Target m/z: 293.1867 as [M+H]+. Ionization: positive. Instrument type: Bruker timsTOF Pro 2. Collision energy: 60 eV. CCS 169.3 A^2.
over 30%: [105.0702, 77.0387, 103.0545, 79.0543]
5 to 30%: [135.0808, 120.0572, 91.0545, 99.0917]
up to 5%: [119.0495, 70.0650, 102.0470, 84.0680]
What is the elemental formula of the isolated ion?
C16H25N2O3+
Loss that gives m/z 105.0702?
C8H16N2O3
State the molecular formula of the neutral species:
C16H24N2O3
What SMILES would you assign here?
COc1ccccc1C(C)N1CCN(CCC(=O)O)CC1
Which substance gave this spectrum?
3-{4-[1-(2-methoxyphenyl)ethyl]piperazin-1-yl}propanoic acid
